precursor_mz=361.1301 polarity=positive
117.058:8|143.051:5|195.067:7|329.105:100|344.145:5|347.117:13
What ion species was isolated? [M+H]+. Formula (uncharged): C20H16N4O3. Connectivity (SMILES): COC(=O)c1cc(C(=O)Nc2ccc3[nH]ccc3c2)n(-c2ccccc2)n1. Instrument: Bruker timsTOF Pro 2. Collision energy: 20/40/60 eV combined. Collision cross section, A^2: 269.7.
